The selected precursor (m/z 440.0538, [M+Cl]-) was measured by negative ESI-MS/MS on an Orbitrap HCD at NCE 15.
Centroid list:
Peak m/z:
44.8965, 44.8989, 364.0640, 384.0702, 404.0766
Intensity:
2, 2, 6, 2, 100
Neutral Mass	405.0856
Candidate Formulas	C9H13F5N9O2P (-1.5 ppm), C20H15ClF3N3O (-2.9 ppm), C21H13F2N5S (-3.9 ppm), C12H16ClF4N5O4 (+4.2 ppm), C10H18ClF6N5OS (+4.7 ppm); 99 CHNOPSFCl formulas within 5 ppm
Formula	C20H15ClF3N3O
Precursor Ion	C20H15Cl2F3N3O-
Fragments	404.0766 C20H14ClF3N3O-, 364.0640 C20H12ClFN3O-
Groups	nitrile; urea; benzene ring; trifluoromethyl; aryl chloride
Smiles	N#Cc1ccc(C2(C3CC3)c3cc(Cl)ccc3NC(=O)N2CC(F)(F)F)cc1
